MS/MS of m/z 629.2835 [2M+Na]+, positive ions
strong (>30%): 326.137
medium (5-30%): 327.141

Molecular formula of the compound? C17H21NO4. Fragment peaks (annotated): 326.137 C17H21NNaO4+. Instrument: Bruker timsTOF Pro 2. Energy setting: 60 eV. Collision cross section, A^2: 245.4.
